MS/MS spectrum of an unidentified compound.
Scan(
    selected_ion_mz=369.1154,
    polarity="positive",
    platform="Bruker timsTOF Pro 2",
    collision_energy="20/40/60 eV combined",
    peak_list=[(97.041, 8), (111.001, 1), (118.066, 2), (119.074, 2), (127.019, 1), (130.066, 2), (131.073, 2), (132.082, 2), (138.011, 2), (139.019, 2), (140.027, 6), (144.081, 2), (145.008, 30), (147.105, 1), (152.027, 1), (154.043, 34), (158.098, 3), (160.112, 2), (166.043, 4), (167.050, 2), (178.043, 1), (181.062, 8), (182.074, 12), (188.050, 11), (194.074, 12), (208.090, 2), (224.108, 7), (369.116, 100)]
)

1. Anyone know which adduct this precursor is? [M+H]+
2. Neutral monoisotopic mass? 368.1074
3. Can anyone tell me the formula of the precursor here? C16H22ClN4O2S+
4. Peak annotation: 194.074 C9H12N3S+; 182.074 C10H13ClN+; 166.043 C7H8N3S+; 158.098 C11H12N+; 154.043 C6H8N3S+; 140.027 C5H6N3S+
5. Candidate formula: C16H21ClN4O2S
6. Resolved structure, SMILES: Cn1nccc1S(=O)(=O)N1CCN(c2ccc(Cl)cc2)CC1(C)C
